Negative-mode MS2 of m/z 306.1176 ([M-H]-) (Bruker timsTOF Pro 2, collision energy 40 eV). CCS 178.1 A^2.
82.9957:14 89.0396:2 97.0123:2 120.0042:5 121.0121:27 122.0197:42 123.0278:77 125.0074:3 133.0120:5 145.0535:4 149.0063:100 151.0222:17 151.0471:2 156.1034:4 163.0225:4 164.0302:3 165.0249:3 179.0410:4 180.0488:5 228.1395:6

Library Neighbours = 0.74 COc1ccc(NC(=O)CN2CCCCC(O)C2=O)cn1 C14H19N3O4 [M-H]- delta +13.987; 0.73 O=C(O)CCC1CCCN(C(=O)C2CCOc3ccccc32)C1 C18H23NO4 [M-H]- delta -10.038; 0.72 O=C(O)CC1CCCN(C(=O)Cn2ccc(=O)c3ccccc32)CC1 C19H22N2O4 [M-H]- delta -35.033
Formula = C16H21NO3S
Smiles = O=C(O)CN(C(=O)C1CC1c1ccsc1)C1CCCCC1
Name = rac-2-{N-cyclohexyl-1-[(1R,2R)-2-(thiophen-3-yl)cyclopropyl]formamido}acetic acid
